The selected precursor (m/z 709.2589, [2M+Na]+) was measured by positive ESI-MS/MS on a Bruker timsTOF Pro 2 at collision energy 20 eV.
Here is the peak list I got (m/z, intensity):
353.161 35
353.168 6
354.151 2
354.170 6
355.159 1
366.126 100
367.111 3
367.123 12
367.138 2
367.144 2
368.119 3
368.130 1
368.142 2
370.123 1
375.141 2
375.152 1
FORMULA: C18H21N3O2S
PRECURSOR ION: C36H42N6NaO4S2+
